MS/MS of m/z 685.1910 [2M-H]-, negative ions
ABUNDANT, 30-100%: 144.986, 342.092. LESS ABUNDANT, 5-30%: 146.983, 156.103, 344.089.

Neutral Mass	343.0987
Formula	C16H19ClFNO4
Smiles	O=C(O)CCC1CCCCN1C(=O)COc1ccc(F)cc1Cl
Instrument	Bruker timsTOF Pro 2
Collision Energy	20/40/60 eV combined
Ccs	247.3
